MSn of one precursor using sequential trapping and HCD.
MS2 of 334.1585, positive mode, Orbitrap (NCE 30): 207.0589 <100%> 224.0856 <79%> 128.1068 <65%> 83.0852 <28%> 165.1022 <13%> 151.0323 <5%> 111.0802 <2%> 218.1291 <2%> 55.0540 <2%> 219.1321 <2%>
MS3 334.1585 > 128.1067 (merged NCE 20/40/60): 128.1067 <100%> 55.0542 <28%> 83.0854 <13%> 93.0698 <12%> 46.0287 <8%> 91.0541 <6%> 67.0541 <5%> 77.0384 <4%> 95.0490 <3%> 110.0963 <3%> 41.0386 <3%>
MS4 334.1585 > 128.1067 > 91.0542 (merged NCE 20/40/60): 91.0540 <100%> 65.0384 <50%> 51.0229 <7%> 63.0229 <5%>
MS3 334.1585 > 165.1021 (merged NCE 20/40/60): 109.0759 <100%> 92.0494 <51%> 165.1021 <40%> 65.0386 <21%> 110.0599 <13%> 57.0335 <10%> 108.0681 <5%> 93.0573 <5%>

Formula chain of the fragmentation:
C17H24N3O2S+ -(C10H10N2OS)-> C7H14NO+ -(H7NO)-> C7H7+
C17H24N3O2S+ -(C8H11NOS)-> C9H13N2O+
- What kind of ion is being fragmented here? [M+H]+
- Molecular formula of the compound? C17H23N3O2S
- Identify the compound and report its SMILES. CCC(=O)Nc1cccc(NC(=S)NC(=O)C2CCCCC2)c1
